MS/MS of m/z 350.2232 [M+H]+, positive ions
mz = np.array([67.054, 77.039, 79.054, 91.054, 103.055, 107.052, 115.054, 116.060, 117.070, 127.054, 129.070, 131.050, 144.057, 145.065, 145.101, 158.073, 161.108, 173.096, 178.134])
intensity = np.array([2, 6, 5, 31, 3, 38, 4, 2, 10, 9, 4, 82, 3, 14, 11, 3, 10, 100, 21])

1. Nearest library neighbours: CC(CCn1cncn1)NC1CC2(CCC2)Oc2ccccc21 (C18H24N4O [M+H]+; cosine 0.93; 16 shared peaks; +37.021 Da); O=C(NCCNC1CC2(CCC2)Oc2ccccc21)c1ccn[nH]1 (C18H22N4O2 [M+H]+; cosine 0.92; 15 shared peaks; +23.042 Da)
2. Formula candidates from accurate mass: C22H27N3O (+1.5 ppm), C20H32NO2P (-3.3 ppm), C16H29F2N3O3 (-5.1 ppm), C17H27F4N3 (+5.2 ppm), C14H28FN5O4 (+9.7 ppm); 20 CHNOPSFCl formulas within 10 ppm
3. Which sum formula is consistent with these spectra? C22H27N3O
4. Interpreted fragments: 178.134 C10H16N3+, 173.096 C12H13O+, 161.108 C10H13N2+, 145.101 C11H13+, 145.065 C10H9O+, 131.050 C9H7O+, 117.070 C9H9+, 91.054 C7H7+
5. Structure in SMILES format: c1ccc(N2CCC(NC3CC4(CCC4)Oc4ccccc43)CC2)nc1
6. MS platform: Bruker timsTOF Pro 2
7. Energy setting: 20/40/60 eV combined
8. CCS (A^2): 181.4
